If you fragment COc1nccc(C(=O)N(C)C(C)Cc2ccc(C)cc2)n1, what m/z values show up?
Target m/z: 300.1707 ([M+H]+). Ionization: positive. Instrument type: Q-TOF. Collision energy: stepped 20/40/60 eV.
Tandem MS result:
+++ [above 30% of base peak] | 105.0706 133.1017
++ [5-30%] | 77.0389 79.0547 103.0548 109.0403 150.0670 168.0777
+ [below 5%] | 300.1716
